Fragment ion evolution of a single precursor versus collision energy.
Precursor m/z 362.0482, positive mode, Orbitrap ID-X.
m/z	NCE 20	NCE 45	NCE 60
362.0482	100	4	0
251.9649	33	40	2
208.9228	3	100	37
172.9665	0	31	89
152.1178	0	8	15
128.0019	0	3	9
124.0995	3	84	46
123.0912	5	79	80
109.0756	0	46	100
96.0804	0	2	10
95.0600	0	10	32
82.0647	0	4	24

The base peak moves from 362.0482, C14H18Cl2N3O2S+, at the lowest energy to 109.0756, C6H9N2+, at the highest.
Which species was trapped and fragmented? [M+H]+. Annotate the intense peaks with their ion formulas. 251.9649 C8H8Cl2NO2S+; 208.9228 C6H3Cl2O2S+; 152.1178 C8H14N3+; 124.0995 C7H12N2+; 123.0912 C7H11N2+; 109.0756 C6H9N2+; 95.0600 C5H7N2+. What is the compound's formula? C14H17Cl2N3O2S. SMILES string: CN(Cc1cnn(CC)c1C)S(=O)(=O)c1cc(Cl)ccc1Cl.
